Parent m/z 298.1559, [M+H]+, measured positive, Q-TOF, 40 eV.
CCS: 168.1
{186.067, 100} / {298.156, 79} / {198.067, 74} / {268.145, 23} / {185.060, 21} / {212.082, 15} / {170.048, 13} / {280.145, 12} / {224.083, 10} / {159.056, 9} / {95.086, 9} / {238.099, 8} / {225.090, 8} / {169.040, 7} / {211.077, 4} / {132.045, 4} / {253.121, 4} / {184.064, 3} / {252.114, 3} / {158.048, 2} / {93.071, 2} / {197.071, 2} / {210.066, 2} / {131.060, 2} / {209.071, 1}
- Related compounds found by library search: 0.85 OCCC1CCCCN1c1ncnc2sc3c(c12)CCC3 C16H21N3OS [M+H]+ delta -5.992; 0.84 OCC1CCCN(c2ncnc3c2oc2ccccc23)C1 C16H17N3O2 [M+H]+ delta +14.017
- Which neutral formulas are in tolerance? C11H25Cl2N5 (-0.3 ppm), C10H19N9S (+0.7 ppm), C15H24NO3P (-2.5 ppm), C17H19N3O2 (+3.0 ppm); 22 CHNOPSFCl formulas within 10 ppm
- Determine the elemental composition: C17H19N3O2
- Label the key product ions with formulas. 268.145 C16H18N3O+; 212.082 C12H10N3O+; 198.067 C11H8N3O+; 186.067 C10H8N3O+; 170.048 C10H6N2O+
- Which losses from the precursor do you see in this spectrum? CH2O (formaldehyde) to 268.145
- IHD? 10
- Substructures: alcohol; benzene ring; piperidine; furan; pyrimidine
- Proposed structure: OCCC1CCCCN1c1ncnc2c1oc1ccccc12
- Compound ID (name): 2-(1-{8-oxa-3,5-diazatricyclo[7.4.0.0,2,7]trideca-1(9),2(7),3,5,10,12-hexaen-6-yl}piperidin-2-yl)ethan-1-ol
